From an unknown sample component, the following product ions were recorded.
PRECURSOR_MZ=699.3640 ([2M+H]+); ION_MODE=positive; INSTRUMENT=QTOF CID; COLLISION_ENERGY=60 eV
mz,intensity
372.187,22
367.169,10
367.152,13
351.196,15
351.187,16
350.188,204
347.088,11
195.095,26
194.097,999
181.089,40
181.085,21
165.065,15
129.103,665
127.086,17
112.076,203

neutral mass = 349.1790
precursor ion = C42H47N6O4+
fragments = 350.188 C21H24N3O2+; 194.097 C14H12N+; 181.089 C13H11N+; 129.103 C6H13N2O+; 112.076 C6H10NO+
formula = C21H23N3O2
rdbe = 12
groups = amide; aniline nitrogen; benzene ring; piperidine
smiles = NC(=O)C1CCN(C(=O)CNc2ccc3c(c2)Cc2ccccc2-3)CC1
